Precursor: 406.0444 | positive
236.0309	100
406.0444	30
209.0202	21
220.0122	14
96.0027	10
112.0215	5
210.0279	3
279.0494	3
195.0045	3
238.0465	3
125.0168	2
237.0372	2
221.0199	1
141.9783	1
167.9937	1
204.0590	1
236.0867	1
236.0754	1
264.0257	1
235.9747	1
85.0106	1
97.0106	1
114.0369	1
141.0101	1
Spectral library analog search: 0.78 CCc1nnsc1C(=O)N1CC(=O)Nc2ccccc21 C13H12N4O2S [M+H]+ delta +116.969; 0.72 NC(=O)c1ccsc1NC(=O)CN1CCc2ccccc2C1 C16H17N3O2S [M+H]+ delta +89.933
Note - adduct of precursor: [M+H]+
Formula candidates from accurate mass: C17H16N3O3PS2 (+0.1 ppm), C16H4FN9O4 (+0.2 ppm), C18H16ClN3O2S2 (-0.3 ppm), C26H9ClFNO (+3.6 ppm); 122 CHNOPSFCl formulas within 5 ppm
What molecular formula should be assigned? C18H16ClN3O2S2
Structural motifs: amide; benzene ring; thiazole; aryl chloride
Elucidated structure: Cc1nc(-c2nc3c(s2)CN(C(=O)COc2ccc(Cl)cc2)CC3)cs1
Compound: GNF-Pf-2618
Instrument: Orbitrap ID-X
CE: merged NCE 20/45/60
